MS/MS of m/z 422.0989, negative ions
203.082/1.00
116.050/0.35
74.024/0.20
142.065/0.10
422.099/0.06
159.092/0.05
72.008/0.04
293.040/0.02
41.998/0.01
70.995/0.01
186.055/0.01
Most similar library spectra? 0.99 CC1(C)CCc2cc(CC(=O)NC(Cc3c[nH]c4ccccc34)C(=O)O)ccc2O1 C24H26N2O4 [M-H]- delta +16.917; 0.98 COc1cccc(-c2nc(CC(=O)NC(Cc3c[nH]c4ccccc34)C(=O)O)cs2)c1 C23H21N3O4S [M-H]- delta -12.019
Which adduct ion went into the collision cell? [M-H]-
Exact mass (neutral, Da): 423.1053
Candidate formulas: C22H18FN3O3S (+2.1 ppm), C12H19F2N9O2S2 (-2.2 ppm), C17H19ClFN7OS (+4.1 ppm); 112 CHNOPSFCl formulas within 5 ppm
Give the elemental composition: C22H18FN3O3S
Exercise: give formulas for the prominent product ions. 203.082 C11H11N2O2-; 116.050 C8H6N-; 74.024 C2H4NO2-
Any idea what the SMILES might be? c1cc(-c2nc(CC(=O)NC(Cc3c[nH]c4ccccc34)C(=O)O)cs2)ccc1F
Instrument: Orbitrap ID-X
Energy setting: NCE 20/30/60 merged
